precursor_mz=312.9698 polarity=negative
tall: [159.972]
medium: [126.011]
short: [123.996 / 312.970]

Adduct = [M-H]-
Formula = C13H9Cl3N2O
Smiles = O=C(Nc1ccc(Cl)cc1)Nc1ccc(Cl)c(Cl)c1
Name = Triclocarban
Instrument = Orbitrap ID-X
Collision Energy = stepped or merged NCE 15/20/60
